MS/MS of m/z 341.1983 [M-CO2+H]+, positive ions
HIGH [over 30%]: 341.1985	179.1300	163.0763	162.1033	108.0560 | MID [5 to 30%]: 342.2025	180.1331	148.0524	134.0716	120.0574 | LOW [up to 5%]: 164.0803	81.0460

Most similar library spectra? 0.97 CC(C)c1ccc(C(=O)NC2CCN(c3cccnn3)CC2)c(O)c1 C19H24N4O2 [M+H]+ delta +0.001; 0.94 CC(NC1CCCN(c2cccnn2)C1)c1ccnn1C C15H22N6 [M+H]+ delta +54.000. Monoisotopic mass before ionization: 384.1798. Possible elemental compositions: C17H33FO4S2 (+1.1 ppm), C20H24N4O4 (+2.9 ppm), C15H30F2N4OS2 (-5.4 ppm), C10H28N10O2S2 (-7.7 ppm), C14H29FN4O5S (-8.9 ppm); 81 CHNOPSFCl formulas within 10 ppm. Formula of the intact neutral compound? C20H24N4O4. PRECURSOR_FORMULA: C19H25N4O2+. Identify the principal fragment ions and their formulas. 179.1300 C9H15N4+, 163.0763 C10H11O2+, 162.1033 C9H12N3+, 148.0524 C7H6N3O+, 134.0716 C7H8N3+, 120.0574 C6H6N3+, 108.0560 C5H6N3+, 81.0460 C4H5N2+. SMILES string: O=C(Nc1ccn(CC(=O)N2CCOCC2)n1)c1ccccc1OC1CCC1. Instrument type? Bruker timsTOF Pro 2. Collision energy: 20/40/60 eV combined. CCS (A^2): 190.0.
